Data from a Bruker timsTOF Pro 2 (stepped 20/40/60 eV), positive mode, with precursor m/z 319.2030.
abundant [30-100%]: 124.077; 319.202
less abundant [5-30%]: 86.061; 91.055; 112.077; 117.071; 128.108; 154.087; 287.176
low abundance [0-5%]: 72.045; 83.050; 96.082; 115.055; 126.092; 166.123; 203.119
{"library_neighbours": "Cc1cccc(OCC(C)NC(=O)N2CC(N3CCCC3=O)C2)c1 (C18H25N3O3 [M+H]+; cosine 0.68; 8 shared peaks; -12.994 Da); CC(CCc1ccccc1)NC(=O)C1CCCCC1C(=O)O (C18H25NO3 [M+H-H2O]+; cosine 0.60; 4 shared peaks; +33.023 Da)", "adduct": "[M+H]+", "neutral_mass": "318.1943", "formula": "C18H26N2O3", "fragments": "287.176 C17H23N2O2+, 154.087 C8H12NO2+, 128.108 C7H14NO+, 124.077 C7H10NO+, 117.071 C9H9+, 112.077 C6H10NO+, 91.055 C7H7+, 86.061 C4H8NO+", "diagnostic_ions": "91.055 = benzyl/tropylium", "groups": "methoxy; urea; benzene ring; morpholine", "smiles": "C(COC)(Cc1ccccc1)NC(=O)N1CCOCC1C1CC1"}
